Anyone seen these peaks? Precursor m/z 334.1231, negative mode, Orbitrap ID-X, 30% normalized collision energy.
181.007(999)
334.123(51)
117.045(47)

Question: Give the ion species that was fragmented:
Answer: [M-H]-
Question: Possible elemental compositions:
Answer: C16H21N3O3S (0.0 ppm), C9H21N9OS2 (-2.0 ppm), C11H22ClN7OS (+2.6 ppm); 31 CHNOPSFCl formulas within 5 ppm
Question: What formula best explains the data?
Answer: C16H21N3O3S
Question: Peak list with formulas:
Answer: 181.007 C7H5N2O2S-
Question: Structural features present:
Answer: nitrile; sulfonamide; urea; benzene ring
Question: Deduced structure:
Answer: CCC1CCCCC1NC(=O)NS(=O)(=O)c1cccc(C#N)c1
